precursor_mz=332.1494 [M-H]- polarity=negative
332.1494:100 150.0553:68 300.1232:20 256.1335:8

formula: C18H23NO5
fragments: 300.1232 C17H18NO4-; 256.1335 C16H18NO2-; 150.0553 C8H8NO2-
groups: carboxylic acid, ester, amide, methoxy, benzene ring
smiles: COC(=O)c1ccccc1NC(=O)C1CCC(C)(C(=O)O)C1(C)C
instrument: Orbitrap ID-X
collision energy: 20% (normalized)
